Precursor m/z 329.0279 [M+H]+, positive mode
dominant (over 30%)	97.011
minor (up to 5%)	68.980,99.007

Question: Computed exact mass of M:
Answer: 328.0204
Question: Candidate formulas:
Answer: C17H9FO4S (+0.2 ppm), C14H14Cl2N2OS (+0.7 ppm), C10H13ClO10 (+2.7 ppm), C20H8O3S (+3.7 ppm); 108 CHNOPSFCl formulas within 10 ppm
Question: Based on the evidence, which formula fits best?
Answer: C14H14Cl2N2OS
Question: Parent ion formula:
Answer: C14H15Cl2N2OS+
Question: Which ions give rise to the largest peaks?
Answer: 97.011 C5H5S+
Question: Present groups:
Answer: amide, tertiary amine, benzene ring, thiophene, aryl chloride
Question: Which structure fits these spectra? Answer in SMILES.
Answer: CN(CC(=O)Nc1cc(Cl)cc(Cl)c1)Cc1cccs1
Question: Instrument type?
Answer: Bruker timsTOF Pro 2
Question: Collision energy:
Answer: 60 eV
Question: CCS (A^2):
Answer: 174.0
